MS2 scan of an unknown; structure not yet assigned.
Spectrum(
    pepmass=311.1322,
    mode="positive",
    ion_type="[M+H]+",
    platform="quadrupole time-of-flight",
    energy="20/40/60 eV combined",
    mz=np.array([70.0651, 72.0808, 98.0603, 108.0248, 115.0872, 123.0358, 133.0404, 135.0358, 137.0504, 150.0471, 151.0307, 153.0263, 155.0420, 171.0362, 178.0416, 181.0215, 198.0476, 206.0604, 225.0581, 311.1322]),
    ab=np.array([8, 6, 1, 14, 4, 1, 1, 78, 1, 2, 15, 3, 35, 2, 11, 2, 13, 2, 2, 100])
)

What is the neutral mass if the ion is [M+H]+? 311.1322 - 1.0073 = 310.1249 Da.
10 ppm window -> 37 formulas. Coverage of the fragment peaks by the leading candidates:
C15H20FN2O2P +0.9 ppm, 89%
C14H16F2N4O2 +2.6 ppm, 97%
C17H15FN4O +6.2 ppm, 73%
Result: C14H16F2N4O2 explains the most MS/MS signal at +2.6 ppm, RDBE 8.
Taking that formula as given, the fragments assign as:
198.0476 C8H6F2N3O+, loss of C6H11NO
178.0416 C8H5FN3O+, loss of C6H12FNO
108.0248 C6H3FN+, loss of C8H14FN3O2
72.0808 C4H10N+, loss of C10H7F2N3O2
70.0651 C4H8N+, loss of C10H9F2N3O2
The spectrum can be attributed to N-[(1R)-1-{3-[6-(difluoromethyl)pyridin-3-yl]-1,2,4-oxadiazol-5-yl}-2-methylpropyl]acetamide, C14H16F2N4O2, CC(=O)NC(c1nc(-c2ccc(C(F)F)nc2)no1)C(C)C.
